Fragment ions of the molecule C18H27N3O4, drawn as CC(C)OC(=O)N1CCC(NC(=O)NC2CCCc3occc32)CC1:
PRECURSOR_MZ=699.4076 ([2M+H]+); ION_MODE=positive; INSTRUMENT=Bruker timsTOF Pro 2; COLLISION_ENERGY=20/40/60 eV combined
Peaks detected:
mz Abundance
121.0651 100
230.1505 71
127.0868 13
350.2079 12
171.0766 11
213.1237 10
188.1037 7
170.0928 5
Collision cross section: 279.1
